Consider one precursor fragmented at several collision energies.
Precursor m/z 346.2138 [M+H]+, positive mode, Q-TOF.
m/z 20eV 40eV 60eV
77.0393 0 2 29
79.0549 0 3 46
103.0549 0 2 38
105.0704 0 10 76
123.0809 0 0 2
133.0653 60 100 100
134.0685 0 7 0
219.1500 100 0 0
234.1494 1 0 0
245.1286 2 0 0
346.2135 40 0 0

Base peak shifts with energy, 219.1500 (C13H19N2O+) first, then 133.0653 (C9H9O+) at the top of the ramp.
Fragments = 219.1500 C13H19N2O+; 133.0653 C9H9O+; 105.0704 C8H9+; 103.0549 C8H7+; 79.0549 C6H7+; 77.0393 C6H5+
Formula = C19H27N3O3
Name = 4-(4-ethylbenzoyl)-N-[(oxolan-2-yl)methyl]piperazine-1-carboxamide
Smiles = CCc1ccc(C(=O)N2CCN(C(=O)NCC3CCCO3)CC2)cc1
